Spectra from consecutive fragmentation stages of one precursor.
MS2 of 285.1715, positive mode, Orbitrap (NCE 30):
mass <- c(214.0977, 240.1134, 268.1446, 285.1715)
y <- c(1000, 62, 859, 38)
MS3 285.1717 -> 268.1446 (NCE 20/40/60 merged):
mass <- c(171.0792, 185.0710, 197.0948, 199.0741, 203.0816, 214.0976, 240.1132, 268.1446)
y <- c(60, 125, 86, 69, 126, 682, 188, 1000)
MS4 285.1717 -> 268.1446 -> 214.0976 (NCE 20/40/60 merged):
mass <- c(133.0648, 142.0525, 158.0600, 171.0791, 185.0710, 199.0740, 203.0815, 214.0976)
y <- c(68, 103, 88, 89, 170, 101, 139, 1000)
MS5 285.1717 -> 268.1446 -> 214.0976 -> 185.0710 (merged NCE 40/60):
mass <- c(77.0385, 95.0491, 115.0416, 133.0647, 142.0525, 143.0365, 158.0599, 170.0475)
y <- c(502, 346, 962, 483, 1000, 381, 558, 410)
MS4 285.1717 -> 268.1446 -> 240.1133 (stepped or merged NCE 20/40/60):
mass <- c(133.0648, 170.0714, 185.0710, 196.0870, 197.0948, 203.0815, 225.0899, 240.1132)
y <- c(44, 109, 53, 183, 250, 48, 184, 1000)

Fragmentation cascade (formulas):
C16H21N4O+ -(H3N)-> C16H18N3O+ -(C4H6)-> C12H12N3O+ -(CH3N)-> C11H9N2O+
C16H21N4O+ -(H3N)-> C16H18N3O+ -(C2H4)-> C14H14N3O+
ADDUCT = [M+H]+
FORMULA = C16H20N4O
SMILES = COc1ccc(-c2ccnc(N3CCC(N)CC3)n2)cc1
